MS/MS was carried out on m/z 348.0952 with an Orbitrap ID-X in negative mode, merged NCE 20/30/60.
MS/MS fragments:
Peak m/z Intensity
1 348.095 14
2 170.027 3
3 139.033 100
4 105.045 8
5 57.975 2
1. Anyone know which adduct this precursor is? [M-H]-
2. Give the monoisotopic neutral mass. 349.1031
3. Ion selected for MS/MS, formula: C15H18N5OS2-
4. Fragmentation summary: 139.033 C6H7N2S-, 105.045 C6H5N2-
5. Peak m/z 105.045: C6H5N2-
6. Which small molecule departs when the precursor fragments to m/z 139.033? C9H11N3OS
7. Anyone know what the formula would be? C15H19N5OS2
8. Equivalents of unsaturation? 9
9. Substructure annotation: urea; piperidine; thiazole
10. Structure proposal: O=C(Nc1nc(C2CC2)cs1)NC1CCN(c2nccs2)CC1
